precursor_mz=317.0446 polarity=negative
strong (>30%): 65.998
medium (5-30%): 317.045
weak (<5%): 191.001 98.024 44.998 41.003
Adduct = [M-H]-
Neutral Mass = 318.0520
Formula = C14H11ClN4O3
Groups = amide; methoxy; benzene ring; pyrazole; aryl chloride
Smiles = COc1cc(C(=O)Nc2cnn(-c3ccccc3Cl)c2)on1
Instrument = Orbitrap ID-X, MSn scans merged into one pseudo-MS2
Collision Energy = merged NCE 20/30/40/60
